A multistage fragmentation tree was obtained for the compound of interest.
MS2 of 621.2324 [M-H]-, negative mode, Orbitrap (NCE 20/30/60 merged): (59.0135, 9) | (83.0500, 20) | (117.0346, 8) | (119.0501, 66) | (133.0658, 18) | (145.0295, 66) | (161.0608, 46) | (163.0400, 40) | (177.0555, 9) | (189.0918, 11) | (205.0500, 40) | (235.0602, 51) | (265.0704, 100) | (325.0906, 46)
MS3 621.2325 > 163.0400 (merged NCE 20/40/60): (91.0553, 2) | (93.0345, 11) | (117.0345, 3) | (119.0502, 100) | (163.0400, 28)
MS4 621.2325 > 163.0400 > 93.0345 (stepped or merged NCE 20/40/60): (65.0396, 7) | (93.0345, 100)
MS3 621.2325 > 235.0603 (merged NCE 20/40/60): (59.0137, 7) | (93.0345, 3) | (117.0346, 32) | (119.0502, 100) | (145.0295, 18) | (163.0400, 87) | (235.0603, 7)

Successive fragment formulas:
C34H37O11- -(C25H30O8)-> C9H7O3- -(C3H2O2)-> C6H5O-
C34H37O11- -(C22H26O6)-> C12H11O5-
Proposed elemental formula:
C34H38O11
Top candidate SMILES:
O=C(CCc1ccc(O)cc1)CC(CCc1ccc(O)cc1)OC1OC(COC(=O)C=Cc2ccc(O)cc2)C(O)C(O)C1O
